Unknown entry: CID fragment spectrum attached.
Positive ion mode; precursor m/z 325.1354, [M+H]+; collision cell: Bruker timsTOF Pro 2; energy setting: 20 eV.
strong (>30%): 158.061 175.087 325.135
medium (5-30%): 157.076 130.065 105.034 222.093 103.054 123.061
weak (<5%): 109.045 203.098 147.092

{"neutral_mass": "324.1274", "precursor_ion": "C19H18FN2O2+", "formula": "C19H17FN2O2", "rdbe": "12", "name": "3-(4-fluorophenyl)-N-[(2-phenyl-1,3-oxazol-4-yl)methyl]propanamide", "smiles": "O=C(CCc1ccc(F)cc1)NCc1coc(-c2ccccc2)n1"}
